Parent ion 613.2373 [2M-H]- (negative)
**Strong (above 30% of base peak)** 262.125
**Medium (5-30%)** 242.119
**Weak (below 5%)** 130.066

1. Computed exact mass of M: 307.1220
2. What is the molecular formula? C16H18FNO4
3. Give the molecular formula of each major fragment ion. 262.125 C15H17FNO2-; 242.119 C15H16NO2-
4. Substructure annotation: carboxylic acid, amide, benzene ring, aryl fluoride
5. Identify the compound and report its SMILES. O=C(O)c1cc2c(cc1F)CCN(C(=O)C1CCOCC1)C2
6. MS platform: Bruker timsTOF Pro 2
7. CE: 60 eV
8. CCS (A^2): 234.1
